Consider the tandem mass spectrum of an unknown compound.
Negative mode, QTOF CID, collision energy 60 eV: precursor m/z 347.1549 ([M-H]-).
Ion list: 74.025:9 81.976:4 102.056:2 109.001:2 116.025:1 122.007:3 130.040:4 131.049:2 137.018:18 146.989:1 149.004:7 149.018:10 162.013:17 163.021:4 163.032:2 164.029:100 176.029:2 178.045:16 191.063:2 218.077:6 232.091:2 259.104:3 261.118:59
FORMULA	C17H24N4O2S
GROUPS	amide; aniline nitrogen; pyrrolidine; thiophene; pyrimidine
SMILES	CCOCC(=O)N1CCC(C)(CNc2ncnc3scc(C)c23)C1
NAME	2-ethoxy-1-{3-methyl-3-[({5-methylthieno[2,3-d]pyrimidin-4-yl}amino)methyl]pyrrolidin-1-yl}ethan-1-one
